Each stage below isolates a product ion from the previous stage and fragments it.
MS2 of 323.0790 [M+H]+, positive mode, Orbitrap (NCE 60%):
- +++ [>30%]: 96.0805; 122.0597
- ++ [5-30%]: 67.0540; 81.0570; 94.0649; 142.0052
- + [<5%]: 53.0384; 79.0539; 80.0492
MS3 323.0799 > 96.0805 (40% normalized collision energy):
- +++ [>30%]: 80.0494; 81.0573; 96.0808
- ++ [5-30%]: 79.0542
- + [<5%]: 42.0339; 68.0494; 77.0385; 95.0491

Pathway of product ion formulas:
C15H16ClN2O4+ -(C9H6ClNO4)-> C6H10N+
{"formula": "C15H15ClN2O4", "smiles": "Cc1cc(C(=O)Nc2ccc(OCC(=O)O)c(Cl)c2)c(C)[nH]1"}
